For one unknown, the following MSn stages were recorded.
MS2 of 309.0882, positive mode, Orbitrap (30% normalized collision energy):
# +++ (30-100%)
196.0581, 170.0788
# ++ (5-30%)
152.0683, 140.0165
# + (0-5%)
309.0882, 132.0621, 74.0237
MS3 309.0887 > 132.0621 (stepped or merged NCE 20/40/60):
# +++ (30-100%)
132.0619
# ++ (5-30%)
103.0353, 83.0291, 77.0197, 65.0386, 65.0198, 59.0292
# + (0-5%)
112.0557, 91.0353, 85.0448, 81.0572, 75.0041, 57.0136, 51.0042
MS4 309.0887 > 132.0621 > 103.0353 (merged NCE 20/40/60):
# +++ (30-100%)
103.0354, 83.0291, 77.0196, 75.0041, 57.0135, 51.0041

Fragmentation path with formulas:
C12H16F3N2O2S+ -(C6H8FNO2S)-> C6H8F2N+ -(CH3N)-> C5H5F2+
{"adduct": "[M+H]+", "formula": "C12H15F3N2O2S", "smiles": "Cc1cscc1NC(=O)N1CCC(O)(C(F)(F)F)CC1"}
